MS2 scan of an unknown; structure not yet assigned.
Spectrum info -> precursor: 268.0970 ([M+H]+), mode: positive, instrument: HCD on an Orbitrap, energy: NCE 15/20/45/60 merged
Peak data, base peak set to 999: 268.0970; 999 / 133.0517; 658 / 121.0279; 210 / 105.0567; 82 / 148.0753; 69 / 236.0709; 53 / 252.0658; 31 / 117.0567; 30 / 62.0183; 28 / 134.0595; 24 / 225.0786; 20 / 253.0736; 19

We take [M+H]+, so the intact neutral weighs 268.0970 - 1.0073 = 267.0897 Da.
13 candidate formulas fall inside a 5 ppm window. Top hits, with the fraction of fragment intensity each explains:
C16H13NO3 +0.7 ppm, 98%
C13H14FNO4 -3.6 ppm, 98%
C11H14ClN5O +3.9 ppm, 89%
C10H14N5O2P +4.5 ppm, 89%
Candidate C16H13NO3 preferred (+0.7 ppm, RDBE 11); candidates such as C13H14FNO4 achieve the same coverage only with more heteroatom kinds.
Fragment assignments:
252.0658 C15H10NO3+, loss of CH4
236.0709 C15H10NO2+, loss of methanol (CH4O)
105.0567 C7H7N+, loss of C9H7O3
Result: 2-(2-amino-3-methoxyphenyl)-4H-1-benzopyran-4-one | C16H13NO3 | COc1cccc(-c2cc(=O)c3ccccc3o2)c1N
Likely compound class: Flavonoids / O-methylated flavonoids
